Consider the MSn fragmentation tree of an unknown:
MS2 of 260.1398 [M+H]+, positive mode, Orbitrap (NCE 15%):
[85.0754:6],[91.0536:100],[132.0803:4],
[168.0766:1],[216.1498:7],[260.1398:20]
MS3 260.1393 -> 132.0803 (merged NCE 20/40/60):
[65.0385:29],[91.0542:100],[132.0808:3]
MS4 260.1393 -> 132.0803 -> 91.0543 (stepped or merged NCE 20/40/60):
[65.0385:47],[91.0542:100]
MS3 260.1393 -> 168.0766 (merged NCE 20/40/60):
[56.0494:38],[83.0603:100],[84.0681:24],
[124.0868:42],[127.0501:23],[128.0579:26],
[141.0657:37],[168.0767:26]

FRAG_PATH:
C14H18N3O2+ -(C5H8N2O2)-> C9H10N+ -(C2H3N)-> C7H7+
C14H18N3O2+ -(C7H8)-> C7H10N3O2+
FORMULA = C14H17N3O2
SMILES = N#CCC1CNCCN1C(=O)OCc1ccccc1
